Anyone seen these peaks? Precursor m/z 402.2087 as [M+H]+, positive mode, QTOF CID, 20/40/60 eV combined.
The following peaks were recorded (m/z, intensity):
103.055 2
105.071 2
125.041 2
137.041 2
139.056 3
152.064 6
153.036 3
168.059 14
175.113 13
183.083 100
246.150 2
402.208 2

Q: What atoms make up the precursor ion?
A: C23H29FNO4+
Q: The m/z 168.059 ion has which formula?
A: C9H9FO2+
Q: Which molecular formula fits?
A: C23H28FNO4
Q: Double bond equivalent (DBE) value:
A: 10
Q: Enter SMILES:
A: COc1cc(F)c(C(C)NC(=O)C2(c3ccc(C)cc3)CCOCC2)cc1OC
